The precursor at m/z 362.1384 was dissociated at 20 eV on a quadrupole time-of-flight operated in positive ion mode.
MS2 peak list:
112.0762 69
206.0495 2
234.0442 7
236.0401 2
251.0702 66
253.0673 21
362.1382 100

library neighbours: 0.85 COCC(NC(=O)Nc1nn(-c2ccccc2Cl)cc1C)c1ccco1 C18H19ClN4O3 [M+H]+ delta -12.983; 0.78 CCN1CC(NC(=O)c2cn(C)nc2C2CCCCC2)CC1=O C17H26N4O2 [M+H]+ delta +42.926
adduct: [M+H]+
candidate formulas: C14H23N3O6S (+1.0 ppm), C17H20ClN5O2 (+1.6 ppm), C14H24Cl2F3N3 (+3.3 ppm), C15H21F6NS (+3.4 ppm), C12H20ClF4N5O (+5.2 ppm); 84 CHNOPSFCl formulas within 10 ppm
formula: C17H20ClN5O2
fragments: 251.0702 C11H12ClN4O+; 234.0442 C11H9ClN3O+; 112.0762 C6H10NO+
smiles: Cc1cc(C)n(-c2ccc(Cl)c(C(=O)NC3CCN(C)C(=O)C3)n2)n1
